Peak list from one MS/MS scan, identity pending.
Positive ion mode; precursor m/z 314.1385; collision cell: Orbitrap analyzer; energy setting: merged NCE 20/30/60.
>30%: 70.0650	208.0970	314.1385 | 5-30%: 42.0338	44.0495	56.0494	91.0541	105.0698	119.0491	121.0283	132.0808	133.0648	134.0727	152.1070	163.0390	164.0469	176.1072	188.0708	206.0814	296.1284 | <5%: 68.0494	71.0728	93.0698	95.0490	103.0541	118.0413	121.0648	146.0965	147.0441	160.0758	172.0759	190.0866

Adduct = [M+H]+
Neutral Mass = 313.1314
Precursor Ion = C18H20NO4+
Fragments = 208.0970 C11H14NO3+; 134.0727 C9H10O+; 70.0650 C4H8N+
Diagnostic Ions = 91.0541 = benzyl/tropylium
Formula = C18H19NO4
Rdbe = 10
Groups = carboxylic acid, tertiary amine, benzene ring
Smiles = O=C(O)c1cccc(OCCN2CCOc3ccccc3C2)c1
